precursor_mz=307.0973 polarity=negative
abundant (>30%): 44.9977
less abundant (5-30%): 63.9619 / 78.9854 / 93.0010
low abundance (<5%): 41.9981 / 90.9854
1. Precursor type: [M+HCOO]-
2. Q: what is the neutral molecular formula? C10H18N2O4S
3. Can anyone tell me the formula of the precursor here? C11H19N2O6S-
4. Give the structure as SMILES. O=C(NC1CCCS(=O)(=O)C1)N1CCOCC1
5. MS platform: Orbitrap ID-X
6. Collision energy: NCE 60
